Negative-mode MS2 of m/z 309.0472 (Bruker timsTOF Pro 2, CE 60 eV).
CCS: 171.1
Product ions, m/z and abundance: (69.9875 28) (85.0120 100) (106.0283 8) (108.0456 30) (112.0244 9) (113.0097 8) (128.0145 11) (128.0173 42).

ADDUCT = [M-H]-
NEUTRAL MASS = 310.0543
PRECURSOR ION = C14H14ClN2O2S-
FRAGMENTS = 128.0173 C5H6NOS-; 112.0244 C5H6NS-
FORMULA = C14H15ClN2O2S
RDBE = 8
GROUPS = amide; benzene ring; thiazole; aryl chloride
SMILES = Cc1sc(=O)n(CC(=O)NCc2cccc(Cl)c2)c1C
